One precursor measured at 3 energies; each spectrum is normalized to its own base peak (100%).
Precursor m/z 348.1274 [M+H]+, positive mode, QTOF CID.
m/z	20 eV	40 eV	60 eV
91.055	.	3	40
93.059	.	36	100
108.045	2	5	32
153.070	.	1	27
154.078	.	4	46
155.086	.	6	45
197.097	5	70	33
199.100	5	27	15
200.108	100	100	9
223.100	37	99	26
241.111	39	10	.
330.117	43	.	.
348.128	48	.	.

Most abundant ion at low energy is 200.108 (C13H14NO+); at high energy it is 93.059 (C6H7N+).
Question: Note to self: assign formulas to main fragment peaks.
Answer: 330.117 C18H20NO3S+, 241.111 C15H15NO2+, 200.108 C13H14NO+, 155.086 C12H11+, 154.078 C12H10+, 153.070 C12H9+, 108.045 C6H6NO+, 93.059 C6H7N+
Question: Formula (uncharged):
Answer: C18H21NO4S
Question: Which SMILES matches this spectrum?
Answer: CCCS(=O)(=O)CC(=O)Nc1ccc(Oc2ccc(C)cc2)cc1
